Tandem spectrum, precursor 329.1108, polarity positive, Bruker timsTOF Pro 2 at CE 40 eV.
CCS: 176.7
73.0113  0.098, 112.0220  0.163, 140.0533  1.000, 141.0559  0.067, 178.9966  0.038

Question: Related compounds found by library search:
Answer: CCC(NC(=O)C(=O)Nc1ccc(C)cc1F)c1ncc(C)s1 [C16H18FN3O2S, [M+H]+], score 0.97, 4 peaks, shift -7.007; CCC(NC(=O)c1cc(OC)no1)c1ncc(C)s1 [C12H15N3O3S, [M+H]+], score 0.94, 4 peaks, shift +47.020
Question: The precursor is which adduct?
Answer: [M+H]+
Question: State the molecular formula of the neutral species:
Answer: C13H20N4O2S2
Question: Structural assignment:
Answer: C(CC)(NS(=O)(=O)c1cnn(C(C)C)c1)c1ncc(C)s1
